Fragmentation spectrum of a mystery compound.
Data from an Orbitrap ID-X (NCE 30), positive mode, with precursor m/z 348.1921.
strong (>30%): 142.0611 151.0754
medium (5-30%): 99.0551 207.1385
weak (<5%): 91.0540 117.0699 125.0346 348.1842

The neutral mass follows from [M+H]+ as 348.1921 - 1.0073 = 347.1848 Da.
Mass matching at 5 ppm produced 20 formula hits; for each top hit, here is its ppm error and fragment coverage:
C18H25N3O4 +0.9 ppm, 100%
C11H25N9O2S -1.1 ppm, 100%
C15H26FN3O5 -2.4 ppm, 98%
C12H26N7O3P +3.9 ppm, 100%
Coverage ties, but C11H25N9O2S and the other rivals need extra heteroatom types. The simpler C18H25N3O4 is right (+0.9 ppm; RDBE 8).
Subformula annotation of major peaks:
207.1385 C13H19O2+, loss of C5H7N3O2
151.0754 C9H11O2+, loss of C9H15N3O2
142.0611 C5H8N3O2+, loss of C13H18O2
99.0551 C4H7N2O+, loss of C14H19NO3
Cleaved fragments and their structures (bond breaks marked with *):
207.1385 *C(C)c1ccc(OCCCC)c(OC)c1
142.0611 *NC(=O)c1cc(=O)[nH]n1C
99.0551 *c1cc(=O)[nH]n1C
Assigned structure CCCCOc1ccc(C(C)NC(=O)c2cc(=O)[nH]n2C)cc1OC; molecular formula C18H25N3O4.
